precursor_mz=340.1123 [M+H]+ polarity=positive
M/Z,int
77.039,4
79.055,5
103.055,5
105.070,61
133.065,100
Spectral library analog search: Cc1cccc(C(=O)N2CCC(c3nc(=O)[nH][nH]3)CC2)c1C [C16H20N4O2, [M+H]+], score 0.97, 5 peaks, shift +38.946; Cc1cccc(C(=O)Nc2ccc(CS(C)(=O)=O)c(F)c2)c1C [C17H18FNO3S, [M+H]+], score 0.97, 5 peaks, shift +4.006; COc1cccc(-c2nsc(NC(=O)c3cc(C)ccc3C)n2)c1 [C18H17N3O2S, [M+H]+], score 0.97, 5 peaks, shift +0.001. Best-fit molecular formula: C18H17N3O2S. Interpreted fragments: 133.065 C9H9O+, 105.070 C8H9+, 103.055 C8H7+, 79.055 C6H7+, 77.039 C6H5+. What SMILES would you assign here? COc1ccc(-c2nsc(NC(=O)c3cc(C)ccc3C)n2)cc1. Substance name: N-[3-(4-methoxyphenyl)-1,2,4-thiadiazol-5-yl]-2,5-dimethylbenzamide. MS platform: Bruker timsTOF Pro 2. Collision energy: 40 eV. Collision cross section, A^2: 182.8.
